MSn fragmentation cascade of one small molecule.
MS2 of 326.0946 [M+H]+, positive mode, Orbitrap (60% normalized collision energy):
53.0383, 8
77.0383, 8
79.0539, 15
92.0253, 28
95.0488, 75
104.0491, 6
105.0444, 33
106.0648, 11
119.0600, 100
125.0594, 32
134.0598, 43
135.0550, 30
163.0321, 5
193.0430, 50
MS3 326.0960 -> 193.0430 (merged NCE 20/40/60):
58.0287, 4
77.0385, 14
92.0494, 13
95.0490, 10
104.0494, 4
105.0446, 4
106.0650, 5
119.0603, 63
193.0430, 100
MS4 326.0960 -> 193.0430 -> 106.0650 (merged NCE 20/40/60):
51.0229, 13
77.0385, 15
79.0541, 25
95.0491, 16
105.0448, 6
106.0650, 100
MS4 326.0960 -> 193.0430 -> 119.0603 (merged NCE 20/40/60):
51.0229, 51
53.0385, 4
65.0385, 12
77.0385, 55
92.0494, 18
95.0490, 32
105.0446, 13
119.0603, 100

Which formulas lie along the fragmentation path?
C17H16N3O2S+ -(C8H7NO)-> C9H9N2OS+ -(C2HNOS)-> C7H8N+
C17H16N3O2S+ -(C8H7NO)-> C9H9N2OS+ -(C2H2OS)-> C7H7N2+
formula: C17H15N3O2S
smiles: c1ccccc1N1C(=O)CSC1=NN=Cc1ccc(OC)cc1
